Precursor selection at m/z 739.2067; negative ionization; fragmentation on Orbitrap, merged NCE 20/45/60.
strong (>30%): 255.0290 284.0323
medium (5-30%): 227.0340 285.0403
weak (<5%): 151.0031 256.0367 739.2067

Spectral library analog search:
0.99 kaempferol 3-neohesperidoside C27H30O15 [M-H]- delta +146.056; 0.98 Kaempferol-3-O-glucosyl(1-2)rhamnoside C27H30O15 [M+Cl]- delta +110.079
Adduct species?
[M-H]-
Proposed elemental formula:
C33H40O19
What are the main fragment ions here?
285.0403 C15H9O6-, 284.0323 C15H8O6-, 255.0290 C14H7O5-
NPClassifier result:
Shikimates and Phenylpropanoids; Flavonoids
Q: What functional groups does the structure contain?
phenol, alcohol, glycoside, benzene ring
Structure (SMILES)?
OC1C(OC2C(Oc3c(-c4ccc(O)cc4)oc4cc(O)cc(O)c4c3=O)OC(COC3OC(C)C(O)C(O)C3O)C(O)C2O)OC(C)C(O)C1O
Proposed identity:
Clitorin
What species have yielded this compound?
Lysimachia nummularia, Lysimachia fortunei, Lysimachia christinae, among others
